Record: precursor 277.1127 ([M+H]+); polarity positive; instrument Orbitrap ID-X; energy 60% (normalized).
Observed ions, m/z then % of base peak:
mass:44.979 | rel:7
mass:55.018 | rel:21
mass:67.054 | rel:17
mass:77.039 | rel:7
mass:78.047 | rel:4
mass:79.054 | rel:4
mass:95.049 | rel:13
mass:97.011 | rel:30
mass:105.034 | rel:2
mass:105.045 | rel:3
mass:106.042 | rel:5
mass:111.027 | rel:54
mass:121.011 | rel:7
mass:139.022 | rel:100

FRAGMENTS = 139.022 C7H7OS+; 121.011 C7H5S+; 111.027 C6H7S+; 97.011 C5H5S+
FORMULA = C13H16N4OS
GROUPS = amide, thiophene
SMILES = CCc1ccsc1C(=O)Nc1nnc(C)n1C1CC1
